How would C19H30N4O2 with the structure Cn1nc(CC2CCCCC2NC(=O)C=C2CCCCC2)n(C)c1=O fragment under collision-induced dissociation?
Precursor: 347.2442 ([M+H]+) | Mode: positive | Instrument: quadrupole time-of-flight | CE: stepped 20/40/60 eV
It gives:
# DOMINANT (30-100%)
123.0815	347.2449
# INTERMEDIATE (5-30%)
67.0548	79.0547	81.0341	95.0864	126.0672	208.1454	225.1718
# MINOR (0-5%)
81.0705	93.0707
CCS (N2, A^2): 192.9
